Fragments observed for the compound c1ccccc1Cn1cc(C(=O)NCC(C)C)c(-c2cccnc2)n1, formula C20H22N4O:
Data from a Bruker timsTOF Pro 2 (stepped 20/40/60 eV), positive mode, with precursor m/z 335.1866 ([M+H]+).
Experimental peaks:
strong (>30%): 91.054 [C7H7+] 335.188 [C20H23N4O+]
medium (5-30%): 236.119 [C15H14N3+] 262.098 [C16H12N3O+] 264.114 [C16H14N3O+] 279.125 [C16H15N4O+]
weak (<5%): 117.058 172.051 [C9H6N3O+]
CCS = 191.8
